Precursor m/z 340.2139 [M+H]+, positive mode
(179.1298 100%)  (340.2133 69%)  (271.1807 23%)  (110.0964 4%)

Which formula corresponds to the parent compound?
C19H25N5O
Parent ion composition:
C19H26N5O+
Exercise: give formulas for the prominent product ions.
271.1807 C17H23N2O+, 179.1298 C9H15N4+, 110.0964 C7H12N+
Candidate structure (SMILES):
O=C(CCN1CCCCC1Cn1cncn1)N1CCc2ccccc21
MS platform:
Bruker timsTOF Pro 2
CE:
20 eV
CCS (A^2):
182.3
